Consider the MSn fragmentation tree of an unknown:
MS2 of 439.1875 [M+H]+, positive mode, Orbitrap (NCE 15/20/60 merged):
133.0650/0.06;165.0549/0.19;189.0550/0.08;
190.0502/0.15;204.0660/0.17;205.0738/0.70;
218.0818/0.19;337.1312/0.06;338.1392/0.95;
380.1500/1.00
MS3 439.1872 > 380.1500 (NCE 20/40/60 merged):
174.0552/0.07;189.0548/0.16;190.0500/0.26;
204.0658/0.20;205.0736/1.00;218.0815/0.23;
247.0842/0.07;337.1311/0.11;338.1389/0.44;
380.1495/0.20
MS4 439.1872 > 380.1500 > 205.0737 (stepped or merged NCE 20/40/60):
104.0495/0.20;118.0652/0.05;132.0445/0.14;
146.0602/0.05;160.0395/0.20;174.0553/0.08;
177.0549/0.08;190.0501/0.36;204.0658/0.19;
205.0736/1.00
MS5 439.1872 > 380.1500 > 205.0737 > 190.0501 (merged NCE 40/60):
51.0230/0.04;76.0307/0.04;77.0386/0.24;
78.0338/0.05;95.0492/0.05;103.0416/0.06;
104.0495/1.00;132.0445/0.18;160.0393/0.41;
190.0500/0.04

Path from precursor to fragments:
C24H27N2O6+ -(C2H5NO)-> C22H22NO5+ -(C11H11O2)-> C11H11NO3+ -(CH3)-> C10H8NO3+
Question: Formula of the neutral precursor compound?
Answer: C24H26N2O6
Question: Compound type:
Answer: Organoheterocyclic compounds / Benzodioxoles
Question: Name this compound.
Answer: Brasiliamide A
Question: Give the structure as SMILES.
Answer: COc1cc(CC(=CNC(C)=O)N(CC(=O)Cc2ccccc2)C(C)=O)cc2c1OCO2
